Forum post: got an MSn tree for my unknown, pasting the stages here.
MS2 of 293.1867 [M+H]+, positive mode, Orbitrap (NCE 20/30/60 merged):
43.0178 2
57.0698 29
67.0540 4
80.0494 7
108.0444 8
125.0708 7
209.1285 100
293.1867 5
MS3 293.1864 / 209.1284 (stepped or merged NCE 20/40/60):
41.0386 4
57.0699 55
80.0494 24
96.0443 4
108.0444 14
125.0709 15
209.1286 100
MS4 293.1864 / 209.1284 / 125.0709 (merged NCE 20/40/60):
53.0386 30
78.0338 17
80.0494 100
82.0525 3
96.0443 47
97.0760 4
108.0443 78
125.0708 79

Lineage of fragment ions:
C16H25N2O3+, minus C5H8O gives C11H17N2O2+, minus C5H8O gives C6H9N2O+
Formula: C16H24N2O3
Smiles: CC(C)(C)C(=O)NCc1ccnc(OC2CCOCC2)c1
